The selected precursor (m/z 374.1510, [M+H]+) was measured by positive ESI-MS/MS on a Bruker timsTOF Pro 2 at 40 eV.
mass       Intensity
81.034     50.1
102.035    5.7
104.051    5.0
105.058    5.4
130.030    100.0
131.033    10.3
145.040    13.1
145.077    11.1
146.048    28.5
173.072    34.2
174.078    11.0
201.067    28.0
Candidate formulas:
C22H19N3O3 (+2.9 ppm), C13H22F3N3O6 (-6.3 ppm), C22H22ClF2N (+7.6 ppm), C15H24N3O6P (+9.2 ppm); 88 CHNOPSFCl formulas within 10 ppm
Molecular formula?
C22H19N3O3
Formula, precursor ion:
C22H20N3O3+
Can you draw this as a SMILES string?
CCn1nc(C(=O)N(Cc2ccco2)c2ccccc2)c2ccccc2c1=O
